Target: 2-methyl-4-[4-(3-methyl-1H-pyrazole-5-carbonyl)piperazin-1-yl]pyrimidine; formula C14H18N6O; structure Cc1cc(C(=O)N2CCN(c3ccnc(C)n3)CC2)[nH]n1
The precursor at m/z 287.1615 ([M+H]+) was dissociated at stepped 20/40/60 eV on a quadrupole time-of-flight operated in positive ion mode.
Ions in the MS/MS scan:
high, >30%: [287.162 109.040 179.130]
mid, 5-30%: [136.087 178.098]
low, <5%: [95.061 152.082 108.056 109.077 93.045]
